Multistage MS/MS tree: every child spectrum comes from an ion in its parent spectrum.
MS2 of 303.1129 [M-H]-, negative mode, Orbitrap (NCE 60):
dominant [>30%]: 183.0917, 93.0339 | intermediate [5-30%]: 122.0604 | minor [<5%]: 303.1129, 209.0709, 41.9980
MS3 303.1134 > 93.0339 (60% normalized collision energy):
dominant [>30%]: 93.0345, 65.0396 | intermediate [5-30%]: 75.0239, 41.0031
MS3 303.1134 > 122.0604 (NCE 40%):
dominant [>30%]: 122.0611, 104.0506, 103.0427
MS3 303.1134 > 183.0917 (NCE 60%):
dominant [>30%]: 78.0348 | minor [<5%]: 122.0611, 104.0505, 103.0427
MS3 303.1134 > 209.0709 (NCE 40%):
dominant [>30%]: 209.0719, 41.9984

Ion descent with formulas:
C19H15N2O2- -(C13H10N2O)-> C6H5O-
C19H15N2O2- -(C12H7NO)-> C7H8NO-
C19H15N2O2- -(C7H4O2)-> C12H11N2-
C19H15N2O2- -(C6H6O)-> C13H9N2O-
FORMULA: C19H16N2O2
SMILES: O=C(Nc1ccc(Cc2ccncc2)cc1)c1ccccc1O
NAME: 2-hydroxy-N-[4-(pyridin-4-ylmethyl)phenyl]benzamide
